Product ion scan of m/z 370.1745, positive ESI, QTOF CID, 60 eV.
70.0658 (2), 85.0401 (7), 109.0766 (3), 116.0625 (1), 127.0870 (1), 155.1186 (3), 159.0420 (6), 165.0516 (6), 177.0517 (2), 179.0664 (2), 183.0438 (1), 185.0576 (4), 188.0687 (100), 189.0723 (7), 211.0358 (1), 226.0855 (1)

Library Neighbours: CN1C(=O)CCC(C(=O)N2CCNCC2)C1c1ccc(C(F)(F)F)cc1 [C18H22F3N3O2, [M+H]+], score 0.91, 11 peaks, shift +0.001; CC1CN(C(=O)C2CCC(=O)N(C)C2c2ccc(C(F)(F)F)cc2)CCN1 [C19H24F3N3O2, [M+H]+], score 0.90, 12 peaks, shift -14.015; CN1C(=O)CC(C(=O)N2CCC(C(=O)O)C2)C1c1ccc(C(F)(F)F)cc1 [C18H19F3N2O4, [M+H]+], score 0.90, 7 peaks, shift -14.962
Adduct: [M+H]+
Formula: C18H22F3N3O2
Smiles: C1(=O)CCC(C(=O)N2CCC(N)C2)C(c2ccc(C(F)(F)F)cc2)N1C
Name: 5-[(3S)-3-aminopyrrolidine-1-carbonyl]-1-methyl-6-[4-(trifluoromethyl)phenyl]piperidin-2-one
